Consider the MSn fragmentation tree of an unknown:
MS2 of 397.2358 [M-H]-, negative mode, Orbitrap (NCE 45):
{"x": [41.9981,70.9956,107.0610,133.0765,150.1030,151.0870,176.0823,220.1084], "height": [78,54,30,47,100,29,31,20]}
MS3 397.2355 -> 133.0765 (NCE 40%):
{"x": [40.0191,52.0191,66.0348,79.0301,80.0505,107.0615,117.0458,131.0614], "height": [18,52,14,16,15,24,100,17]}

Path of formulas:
C21H29N6O2- -(C13H20N4O2)-> C8H9N2-
formula	C21H30N6O2
smiles	Cc1cc(N2CCN(C(=O)c3n[nH]c4c3CC(C)OC4C)CC2)nc(C(C)C)n1
